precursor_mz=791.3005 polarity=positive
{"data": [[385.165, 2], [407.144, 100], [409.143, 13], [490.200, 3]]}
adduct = [2M+Na]+
neutral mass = 384.1541
formula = C18H28N2O3S2
instrument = Bruker timsTOF Pro 2
collision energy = 40 eV
ccs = 286.2
